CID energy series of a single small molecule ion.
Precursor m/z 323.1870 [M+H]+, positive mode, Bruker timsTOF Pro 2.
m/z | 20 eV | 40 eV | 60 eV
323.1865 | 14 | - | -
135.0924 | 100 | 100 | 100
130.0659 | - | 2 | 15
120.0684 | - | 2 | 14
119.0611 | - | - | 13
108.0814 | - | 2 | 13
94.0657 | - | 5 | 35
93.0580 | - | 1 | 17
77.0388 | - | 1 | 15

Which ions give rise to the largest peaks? 135.0924 C8H11N2+; 130.0659 C9H8N+; 120.0684 C7H8N2+; 119.0611 C7H7N2+; 108.0814 C7H10N+; 94.0657 C6H8N+; 93.0580 C6H7N+; 77.0388 C6H5+. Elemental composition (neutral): C19H22N4O. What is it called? 3-(1H-indol-3-yl)-N-(1-methyl-4,5,6,7-tetrahydro-1H-indazol-4-yl)propanamide. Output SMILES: Cn1ncc2c1CCCC2NC(=O)CCc1c[nH]c2ccccc12.
